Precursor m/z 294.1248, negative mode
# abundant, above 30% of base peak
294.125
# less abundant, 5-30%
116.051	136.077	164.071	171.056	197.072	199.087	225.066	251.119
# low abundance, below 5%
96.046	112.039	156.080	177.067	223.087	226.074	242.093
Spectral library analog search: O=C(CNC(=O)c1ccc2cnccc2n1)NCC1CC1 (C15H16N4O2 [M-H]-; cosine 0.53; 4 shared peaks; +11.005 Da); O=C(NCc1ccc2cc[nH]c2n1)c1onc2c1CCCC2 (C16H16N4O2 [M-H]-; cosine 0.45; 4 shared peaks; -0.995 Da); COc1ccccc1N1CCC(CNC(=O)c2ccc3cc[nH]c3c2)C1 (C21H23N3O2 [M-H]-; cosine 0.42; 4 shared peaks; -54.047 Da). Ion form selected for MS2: [M-H]-. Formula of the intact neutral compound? C17H17N3O2. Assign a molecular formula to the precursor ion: C17H16N3O2-. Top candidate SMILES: CC#CCNC(=O)C1CCC(=O)N1Cc1cccc(C#N)c1. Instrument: Bruker timsTOF Pro 2. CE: 20 eV. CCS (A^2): 175.3.
